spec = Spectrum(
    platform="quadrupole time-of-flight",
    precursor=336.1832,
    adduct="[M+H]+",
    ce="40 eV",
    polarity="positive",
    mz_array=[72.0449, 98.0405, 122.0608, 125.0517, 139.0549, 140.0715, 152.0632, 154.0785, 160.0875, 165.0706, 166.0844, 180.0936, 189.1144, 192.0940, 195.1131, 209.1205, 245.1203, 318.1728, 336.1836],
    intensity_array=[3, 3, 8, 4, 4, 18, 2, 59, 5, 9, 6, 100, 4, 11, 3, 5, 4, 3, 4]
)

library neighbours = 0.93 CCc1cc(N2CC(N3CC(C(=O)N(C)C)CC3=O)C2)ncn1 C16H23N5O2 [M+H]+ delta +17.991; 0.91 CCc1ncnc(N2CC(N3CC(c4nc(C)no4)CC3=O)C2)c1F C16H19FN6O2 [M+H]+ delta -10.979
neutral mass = 335.1758
candidate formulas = C8H24ClF2N9O (-0.3 ppm), C16H22FN5O2 (+0.5 ppm), C16H25N5OS (-6.1 ppm), C14H21F4N5 (+7.8 ppm); 25 CHNOPSFCl formulas within 10 ppm
formula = C16H22FN5O2
precursor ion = C16H23FN5O2+
groups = amide, lactam, pyrimidine, aryl fluoride
smiles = CCc1ncnc(N2CC(N3CC(C(=O)N(C)C)CC3=O)C2)c1F
